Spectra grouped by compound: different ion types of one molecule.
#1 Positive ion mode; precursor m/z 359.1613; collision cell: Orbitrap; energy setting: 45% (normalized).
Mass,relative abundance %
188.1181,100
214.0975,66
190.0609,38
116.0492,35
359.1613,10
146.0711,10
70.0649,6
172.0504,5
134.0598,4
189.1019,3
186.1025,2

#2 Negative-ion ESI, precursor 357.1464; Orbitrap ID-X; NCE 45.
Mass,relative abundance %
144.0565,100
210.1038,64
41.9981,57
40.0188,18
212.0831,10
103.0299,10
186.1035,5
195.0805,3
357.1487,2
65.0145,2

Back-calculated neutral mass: 358.1540 from 359.1613 as [M+H]+, 358.1537 from 357.1464 as [M-H]-.
Top-ranked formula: C20H18N6O. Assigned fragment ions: from the [M+H]+ precursor, 214.0975 C12H12N3O+; 188.1181 C11H14N3+; 172.0504 C9H6N3O+; 146.0711 C8H8N3+. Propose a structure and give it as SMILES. Cc1ncn(-c2ccc(NC(=O)c3cc(-c4ccccn4)n[nH]3)cc2)c1C.
